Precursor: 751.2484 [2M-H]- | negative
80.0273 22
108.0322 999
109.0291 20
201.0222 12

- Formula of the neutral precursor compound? C19H16N6O3
- Give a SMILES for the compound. n1nc[nH]c1-c1noc(CCC(=O)Nc2ccc(Oc3ccccc3)cc2)n1
- Instrument: Bruker timsTOF Pro 2
- CE: 60 eV
- Collision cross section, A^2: 267.6
